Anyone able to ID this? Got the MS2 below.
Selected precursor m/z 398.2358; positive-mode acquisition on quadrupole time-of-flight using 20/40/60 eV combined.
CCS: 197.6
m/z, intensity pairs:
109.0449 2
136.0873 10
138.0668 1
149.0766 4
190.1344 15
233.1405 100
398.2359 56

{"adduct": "[M+H]+", "formula": "C22H28FN5O", "smiles": "n1c(C)cc(N2CCC(NC(=O)N3CCCC3c3cccc(F)c3)CC2)nc1C"}
